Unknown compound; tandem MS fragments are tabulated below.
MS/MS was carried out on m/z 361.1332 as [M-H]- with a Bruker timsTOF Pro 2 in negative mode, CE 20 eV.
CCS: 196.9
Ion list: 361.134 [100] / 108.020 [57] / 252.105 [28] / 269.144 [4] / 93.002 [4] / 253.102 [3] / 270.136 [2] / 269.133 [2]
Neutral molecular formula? C17H22N4O3S. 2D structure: CCS(=O)(=O)N1CCC(C(=O)Nc2cn[nH]c2)(c2ccccc2)CC1. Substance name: 1-(ethanesulfonyl)-4-phenyl-N-(1H-pyrazol-4-yl)piperidine-4-carboxamide.
